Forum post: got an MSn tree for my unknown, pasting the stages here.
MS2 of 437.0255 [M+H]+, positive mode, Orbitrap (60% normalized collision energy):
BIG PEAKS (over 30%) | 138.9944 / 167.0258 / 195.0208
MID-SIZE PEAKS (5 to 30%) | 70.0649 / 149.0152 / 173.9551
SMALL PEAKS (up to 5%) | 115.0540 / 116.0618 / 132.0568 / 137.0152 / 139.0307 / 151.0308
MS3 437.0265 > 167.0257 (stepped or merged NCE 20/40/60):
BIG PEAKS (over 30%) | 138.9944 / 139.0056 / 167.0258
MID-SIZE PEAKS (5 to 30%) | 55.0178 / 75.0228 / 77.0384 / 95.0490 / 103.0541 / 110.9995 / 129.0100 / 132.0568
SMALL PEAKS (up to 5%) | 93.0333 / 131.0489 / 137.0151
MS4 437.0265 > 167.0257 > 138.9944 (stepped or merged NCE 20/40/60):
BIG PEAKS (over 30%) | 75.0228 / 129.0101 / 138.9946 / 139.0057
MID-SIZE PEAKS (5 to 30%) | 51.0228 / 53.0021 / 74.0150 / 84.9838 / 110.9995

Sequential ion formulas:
C19H19BrClN2O3+ -(C10H11BrN2O2)-> C9H8ClO+ -(C2H4)-> C7H4ClO+
{"formula": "C19H18BrClN2O3", "smiles": "O=C(CCC(=O)N1CCC(Oc2ccc(Br)cn2)C1)c1ccc(Cl)cc1"}
